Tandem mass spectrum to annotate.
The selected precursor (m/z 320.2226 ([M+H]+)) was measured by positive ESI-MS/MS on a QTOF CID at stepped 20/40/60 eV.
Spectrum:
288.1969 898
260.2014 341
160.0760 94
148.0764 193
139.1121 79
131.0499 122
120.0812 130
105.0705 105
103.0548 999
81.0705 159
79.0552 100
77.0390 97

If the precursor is [M+H]+, then M = 320.2226 - 1.0073 = 319.2153 Da.
At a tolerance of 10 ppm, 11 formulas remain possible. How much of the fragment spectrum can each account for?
C19H29NO3 +1.8 ppm, 100%
C14H30ClN5O +4.5 ppm, 45%
C13H30N5O2P +5.0 ppm, 48%
C17H26FN5 -6.0 ppm, 58%
C12H26FN7O2 +6.6 ppm, 48%
Under C19H29NO3, m/z 288.1969 reads as C18H26NO2+; under C17H26FN5 it has no valid formula.
Consensus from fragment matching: C19H29NO3 (+1.8 ppm error, RDBE 6).
Top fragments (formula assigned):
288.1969 C18H26NO2+, loss of methanol (CH4O)
260.2014 C17H26NO+, loss of C2H4O2
148.0764 C9H10NO+, loss of C10H20O2
103.0548 C8H7+, loss of C11H23NO3
81.0705 C6H9+, loss of C13H21NO3
Cleavage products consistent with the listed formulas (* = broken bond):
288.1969 *C(C)(C(=O)NCC1CCCOC1C(C)C)c1ccccc1
148.0764 *NC(=O)C(*)(C)c1ccccc1
103.0548 *C(*)(C)c1ccccc1
Taken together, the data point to COC(C)(C(=O)NCC1CCCOC1C(C)C)c1ccccc1 (C19H29NO3).
